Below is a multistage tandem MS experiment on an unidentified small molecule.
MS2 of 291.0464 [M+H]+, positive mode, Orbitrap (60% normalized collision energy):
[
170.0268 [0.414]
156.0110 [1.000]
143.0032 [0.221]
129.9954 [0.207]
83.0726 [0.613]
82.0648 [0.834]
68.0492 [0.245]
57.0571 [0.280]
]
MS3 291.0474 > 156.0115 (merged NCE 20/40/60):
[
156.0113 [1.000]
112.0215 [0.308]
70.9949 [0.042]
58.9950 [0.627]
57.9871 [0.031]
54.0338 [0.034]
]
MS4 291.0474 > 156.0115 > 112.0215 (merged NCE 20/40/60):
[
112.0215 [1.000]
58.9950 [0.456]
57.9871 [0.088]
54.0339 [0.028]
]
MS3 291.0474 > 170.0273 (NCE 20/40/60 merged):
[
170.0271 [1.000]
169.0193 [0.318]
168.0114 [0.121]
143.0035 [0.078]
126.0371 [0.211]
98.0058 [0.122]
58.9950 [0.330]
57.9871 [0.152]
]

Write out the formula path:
C10H15N2O4S2+ -(C4H9NO2S)-> C6H6NO2S+ -(CO2)-> C5H6NS+
C10H15N2O4S2+ -(C3H7NO2S)-> C7H8NO2S+
Formula: C10H14N2O4S2
Smiles: O=C(O)c1cnc(C2CCN(S(C)(=O)=O)CC2)s1
Name: 2-(1-methanesulfonylpiperidin-4-yl)-1,3-thiazole-5-carboxylic acid
